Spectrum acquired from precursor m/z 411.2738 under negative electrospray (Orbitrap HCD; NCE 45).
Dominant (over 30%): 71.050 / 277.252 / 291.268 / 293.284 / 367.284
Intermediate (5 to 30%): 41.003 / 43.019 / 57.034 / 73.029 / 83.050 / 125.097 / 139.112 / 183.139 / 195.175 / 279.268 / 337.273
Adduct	[M-H]-
Formula	C23H40O6
Class	Diterpenoids
Smiles	CC(=CC(C)CC(CO)CC(C)CC(C)C(C)O)C=C(CC(C)C(=O)O)C(=O)O
Name	(2Z)-2-[(E)-11-hydroxy-6-(hydroxymethyl)-2,4,8,10-tetramethyldodec-2-enylidene]-4-methylpentanedioic acid
